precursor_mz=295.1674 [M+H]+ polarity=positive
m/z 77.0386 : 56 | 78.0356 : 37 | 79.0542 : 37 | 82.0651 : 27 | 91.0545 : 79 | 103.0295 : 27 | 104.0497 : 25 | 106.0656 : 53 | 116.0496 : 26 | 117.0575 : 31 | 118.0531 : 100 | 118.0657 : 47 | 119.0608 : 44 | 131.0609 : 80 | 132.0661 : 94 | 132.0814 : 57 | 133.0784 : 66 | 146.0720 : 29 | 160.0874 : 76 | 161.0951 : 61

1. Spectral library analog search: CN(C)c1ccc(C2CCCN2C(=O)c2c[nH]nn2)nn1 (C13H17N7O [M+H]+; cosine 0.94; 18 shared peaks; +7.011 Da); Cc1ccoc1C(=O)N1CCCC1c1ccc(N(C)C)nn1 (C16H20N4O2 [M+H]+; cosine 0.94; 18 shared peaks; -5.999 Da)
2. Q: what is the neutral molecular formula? C16H18N6
3. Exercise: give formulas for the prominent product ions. 161.0951 C9H11N3+, 160.0874 C9H10N3+, 133.0784 C8H9N2+, 132.0814 C9H10N+, 131.0609 C8H7N2+, 119.0608 C7H7N2+, 118.0657 C8H8N+, 118.0531 C7H6N2+
4. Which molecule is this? 2-{2-[6-(dimethylamino)pyridazin-3-yl]pyrrolidin-1-yl}pyridine-3-carbonitrile
5. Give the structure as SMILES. CN(C)c1ccc(C2CCCN2c2ncccc2C#N)nn1
6. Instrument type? Bruker timsTOF Pro 2
7. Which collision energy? 60 eV
8. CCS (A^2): 169.9
